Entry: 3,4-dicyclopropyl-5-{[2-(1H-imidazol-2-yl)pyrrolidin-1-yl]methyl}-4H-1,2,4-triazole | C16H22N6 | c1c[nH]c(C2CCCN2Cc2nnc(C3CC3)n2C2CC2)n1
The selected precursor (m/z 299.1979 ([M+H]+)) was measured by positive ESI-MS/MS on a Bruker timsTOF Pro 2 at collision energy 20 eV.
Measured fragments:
m/e	RelativeIntensity
299.1986	1.000
150.1031	0.971
231.1610	0.935
162.1031	0.210
121.0765	0.042
69.0449	0.039
230.1403	0.023
179.1298	0.022
CCS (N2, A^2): 173.0
